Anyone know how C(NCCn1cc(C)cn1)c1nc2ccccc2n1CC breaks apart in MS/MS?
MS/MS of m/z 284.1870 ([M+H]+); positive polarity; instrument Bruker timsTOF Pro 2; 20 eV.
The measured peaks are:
- +++ [> 30 %]: 147.0920 [C9H11N2+] 159.0921 [C10H11N2+] 284.1873 [C16H22N5+]
- ++ [5–30 %]: 138.1028 [C7H12N3+] 202.1339 [C12H16N3+]
